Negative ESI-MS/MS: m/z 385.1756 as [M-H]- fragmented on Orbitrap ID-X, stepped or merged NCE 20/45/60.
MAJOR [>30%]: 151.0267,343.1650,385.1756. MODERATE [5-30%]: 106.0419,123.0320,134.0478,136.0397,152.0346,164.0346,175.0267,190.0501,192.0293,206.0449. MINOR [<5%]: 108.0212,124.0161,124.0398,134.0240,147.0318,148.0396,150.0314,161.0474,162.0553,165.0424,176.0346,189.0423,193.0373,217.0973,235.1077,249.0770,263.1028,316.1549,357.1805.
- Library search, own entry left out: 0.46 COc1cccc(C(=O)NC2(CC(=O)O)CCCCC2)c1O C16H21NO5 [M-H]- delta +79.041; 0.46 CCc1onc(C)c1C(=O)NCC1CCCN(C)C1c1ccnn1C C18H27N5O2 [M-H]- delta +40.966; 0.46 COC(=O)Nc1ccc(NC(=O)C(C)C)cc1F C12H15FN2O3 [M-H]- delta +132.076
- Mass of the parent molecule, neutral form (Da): 386.1842
- Formula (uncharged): C21H26N2O5
- Give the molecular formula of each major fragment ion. 343.1650 C19H23N2O4-, 206.0449 C10H8NO4-, 151.0267 C7H5NO3-
- Give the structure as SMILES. COc1ccc(CC(C)(C)NCC(O)c2cc(O)cc3c2OCC(=O)N3)cc1
- Any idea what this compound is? Olodaterol
